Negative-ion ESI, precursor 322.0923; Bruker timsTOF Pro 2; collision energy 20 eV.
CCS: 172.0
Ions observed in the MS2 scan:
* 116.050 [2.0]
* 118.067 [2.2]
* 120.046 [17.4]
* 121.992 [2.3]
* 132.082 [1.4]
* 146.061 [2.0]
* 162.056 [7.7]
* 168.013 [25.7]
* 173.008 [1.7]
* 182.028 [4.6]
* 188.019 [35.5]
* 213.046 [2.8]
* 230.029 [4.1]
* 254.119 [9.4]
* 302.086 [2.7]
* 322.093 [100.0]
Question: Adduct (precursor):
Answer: [M-H]-
Question: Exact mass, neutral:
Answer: 323.0991
Question: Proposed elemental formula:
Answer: C16H18FNO3S
Question: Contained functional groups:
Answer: alcohol; sulfonamide; benzene ring; aryl fluoride
Question: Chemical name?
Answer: 1-(2-fluorophenyl)-N-[(2R)-1-hydroxy-3-phenylpropan-2-yl]methanesulfonamide
Question: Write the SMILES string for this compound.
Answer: O=S(=O)(Cc1ccccc1F)NC(CO)Cc1ccccc1
